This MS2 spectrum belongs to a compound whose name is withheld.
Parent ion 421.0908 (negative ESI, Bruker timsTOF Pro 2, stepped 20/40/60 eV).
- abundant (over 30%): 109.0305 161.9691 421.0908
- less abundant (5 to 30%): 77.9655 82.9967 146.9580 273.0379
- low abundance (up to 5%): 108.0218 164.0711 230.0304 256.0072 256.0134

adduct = [M-H]-
formula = C19H22N2O5S2
smiles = O=C(NCC1COc2ccccc2O1)C1CCN(S(=O)(=O)c2cccs2)CC1
name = N-[(2,3-dihydro-1,4-benzodioxin-2-yl)methyl]-1-(thiophene-2-sulfonyl)piperidine-4-carboxamide
